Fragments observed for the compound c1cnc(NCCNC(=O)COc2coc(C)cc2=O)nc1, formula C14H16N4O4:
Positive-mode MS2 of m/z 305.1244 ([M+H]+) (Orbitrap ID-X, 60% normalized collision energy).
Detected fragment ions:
# m/e  height
85.0518  102
122.0709  162
139.0387  999
161.0820  112
